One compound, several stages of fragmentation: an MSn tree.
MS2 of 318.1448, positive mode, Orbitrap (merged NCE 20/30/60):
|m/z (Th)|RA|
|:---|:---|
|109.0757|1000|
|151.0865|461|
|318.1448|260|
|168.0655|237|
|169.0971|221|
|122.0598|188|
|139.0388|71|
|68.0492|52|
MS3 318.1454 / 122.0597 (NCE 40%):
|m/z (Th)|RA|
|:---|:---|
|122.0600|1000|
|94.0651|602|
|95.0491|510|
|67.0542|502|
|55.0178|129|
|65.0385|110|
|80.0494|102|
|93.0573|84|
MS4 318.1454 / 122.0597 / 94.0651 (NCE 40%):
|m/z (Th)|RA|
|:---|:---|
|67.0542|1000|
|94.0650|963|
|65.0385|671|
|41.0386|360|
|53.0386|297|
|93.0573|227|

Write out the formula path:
C16H20N3O4+, minus C9H12N2O3 gives C7H8NO+, minus CO gives C6H8N+
Which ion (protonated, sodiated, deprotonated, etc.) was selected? [M+H]+. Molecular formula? C16H19N3O4. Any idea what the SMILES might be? Cc1nn(C)cc1CCC(=O)N1CCc2occc2C1C(=O)O.
